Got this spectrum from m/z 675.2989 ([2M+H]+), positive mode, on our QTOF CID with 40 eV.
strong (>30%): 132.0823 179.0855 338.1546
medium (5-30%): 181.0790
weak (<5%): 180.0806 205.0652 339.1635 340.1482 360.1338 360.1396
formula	C16H23N3O3S
rdbe	7
groups	amide, primary amine, sulfonamide, benzene ring, piperidine
smiles	CNS(=O)(=O)C1CCCN(C(=O)C2(N)Cc3ccccc3C2)C1
